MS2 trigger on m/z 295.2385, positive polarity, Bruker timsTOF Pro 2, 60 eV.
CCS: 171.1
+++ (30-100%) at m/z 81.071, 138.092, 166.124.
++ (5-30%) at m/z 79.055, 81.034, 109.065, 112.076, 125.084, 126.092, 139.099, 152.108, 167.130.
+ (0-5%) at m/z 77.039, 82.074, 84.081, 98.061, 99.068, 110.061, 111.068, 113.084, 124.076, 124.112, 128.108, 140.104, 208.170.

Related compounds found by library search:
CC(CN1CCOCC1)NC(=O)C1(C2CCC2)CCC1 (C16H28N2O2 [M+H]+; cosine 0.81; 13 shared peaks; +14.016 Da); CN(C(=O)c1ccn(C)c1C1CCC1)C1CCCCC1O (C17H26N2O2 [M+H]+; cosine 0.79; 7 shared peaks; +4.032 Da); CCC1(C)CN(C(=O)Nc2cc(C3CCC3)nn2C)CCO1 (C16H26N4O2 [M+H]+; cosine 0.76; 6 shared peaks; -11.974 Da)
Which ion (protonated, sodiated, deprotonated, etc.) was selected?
[M+H]+
What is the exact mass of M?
294.2307
Give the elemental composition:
C17H30N2O2
Precursor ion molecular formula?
C17H31N2O2+
Suggested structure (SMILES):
C=CCC1(C(=O)NC(C)CN2CCOCC2)CCCCC1
